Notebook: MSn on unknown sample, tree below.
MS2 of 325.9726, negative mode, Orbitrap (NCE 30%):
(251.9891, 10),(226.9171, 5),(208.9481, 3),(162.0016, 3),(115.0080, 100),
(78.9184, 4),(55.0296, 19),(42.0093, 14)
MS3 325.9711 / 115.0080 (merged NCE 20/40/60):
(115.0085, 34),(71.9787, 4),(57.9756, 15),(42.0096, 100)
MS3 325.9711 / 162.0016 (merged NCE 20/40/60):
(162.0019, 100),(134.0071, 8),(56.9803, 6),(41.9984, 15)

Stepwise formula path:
C10H9BrN5OS-, minus C8H6BrNO gives C2H3N4S-
C10H9BrN5OS-, minus C2H5BrN4 gives C8H4NOS-
1. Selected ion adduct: [M-H]-
2. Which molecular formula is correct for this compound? C10H10BrN5OS
3. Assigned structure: Cn1nnnc1SCC(=O)Nc1cccc(Br)c1
